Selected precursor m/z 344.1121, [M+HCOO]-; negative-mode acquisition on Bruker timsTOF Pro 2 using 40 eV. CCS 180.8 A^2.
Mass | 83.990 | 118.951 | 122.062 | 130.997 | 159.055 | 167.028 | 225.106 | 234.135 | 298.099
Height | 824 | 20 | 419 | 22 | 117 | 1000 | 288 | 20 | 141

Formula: C13H21N3OS2
Fragments: 167.028 C7H7N2OS-, 83.990 C3H2NS-
Smiles: CCC(NC(=O)NCC1(SC)CCC1)c1nccs1
